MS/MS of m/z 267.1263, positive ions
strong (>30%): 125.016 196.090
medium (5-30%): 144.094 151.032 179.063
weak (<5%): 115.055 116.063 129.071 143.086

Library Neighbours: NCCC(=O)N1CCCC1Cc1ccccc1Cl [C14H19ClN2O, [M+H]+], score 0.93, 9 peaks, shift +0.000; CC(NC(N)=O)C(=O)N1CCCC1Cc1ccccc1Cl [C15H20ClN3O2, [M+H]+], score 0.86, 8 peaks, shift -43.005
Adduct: [M+H]+
Formula: C14H19ClN2O
Fragments: 196.090 C11H15ClN+, 179.063 C11H12Cl+, 151.032 C9H8Cl+, 144.094 C11H12+, 143.086 C11H11+, 125.016 C7H6Cl+, 116.063 C9H8+, 115.055 C9H7+
Smiles: CC(N)C(=O)N1CCCC1Cc1ccccc1Cl
Instrument: Bruker timsTOF Pro 2
Collision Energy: 40 eV
Ccs: 155.2
